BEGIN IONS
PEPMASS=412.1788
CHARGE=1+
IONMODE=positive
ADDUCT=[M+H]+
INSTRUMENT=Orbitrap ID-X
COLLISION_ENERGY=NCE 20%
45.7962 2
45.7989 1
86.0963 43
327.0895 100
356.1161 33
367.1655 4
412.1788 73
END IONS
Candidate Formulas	C23H26ClN3O2 (+0.4 ppm), C18H23F2N5O4 (-0.7 ppm), C16H26ClN9S (-1.3 ppm), C16H23ClFN9O (+4.2 ppm); 57 CHNOPSFCl formulas within 5 ppm
Formula	C23H26ClN3O2
Smiles	CC(C)(C)N1CC(c2nc3ccccc3n2CCOc2ccccc2Cl)CC1=O
